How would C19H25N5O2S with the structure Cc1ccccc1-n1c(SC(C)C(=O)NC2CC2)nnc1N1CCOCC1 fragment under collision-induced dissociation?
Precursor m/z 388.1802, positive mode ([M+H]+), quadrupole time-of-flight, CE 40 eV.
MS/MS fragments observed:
s (30-100%): 182.0933 114.0553 | m (5-30%): 214.1109 [C8H16N5S+] 331.1237 [C16H19N4O2S+] 277.1128 [C13H17N4OS+] 275.0971 [C13H15N4OS+] 303.1283 [C15H19N4OS+] 113.0713 154.0980 203.1183 276.1046 219.0718 [C10H11N4S+] 245.1410 [C13H17N4O+] | w (0-5%): 84.0812 [C5H10N+] 126.0917 130.0323 [C5H8NOS+]
Collision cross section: 197.0
